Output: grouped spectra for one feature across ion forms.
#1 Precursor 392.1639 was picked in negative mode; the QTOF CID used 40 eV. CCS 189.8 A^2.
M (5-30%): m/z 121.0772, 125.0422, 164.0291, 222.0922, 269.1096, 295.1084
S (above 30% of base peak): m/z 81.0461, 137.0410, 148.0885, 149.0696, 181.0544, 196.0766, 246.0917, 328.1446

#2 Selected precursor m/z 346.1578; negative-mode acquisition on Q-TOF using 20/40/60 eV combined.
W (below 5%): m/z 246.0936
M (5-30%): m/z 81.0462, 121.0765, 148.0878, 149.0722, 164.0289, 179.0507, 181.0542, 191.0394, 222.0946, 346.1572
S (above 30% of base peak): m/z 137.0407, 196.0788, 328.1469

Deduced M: 347.1657 from 392.1639 as [M+HCOO]-; 347.1651 from 346.1578 as [M-H]-.
Q: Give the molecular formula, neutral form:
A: C18H22FN3O3
Q: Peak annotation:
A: from the [M+HCOO]- precursor, 328.1446 C18H19FN3O2-; 181.0544 C9H8FNO2-; 148.0885 C8H10N3-; 137.0410 C8H6FO-; 81.0461 C4H5N2-
Q: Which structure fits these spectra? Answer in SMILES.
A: COc1ccc(CCC(=O)NC2CC(O)C2n2cc(C)cn2)cc1F
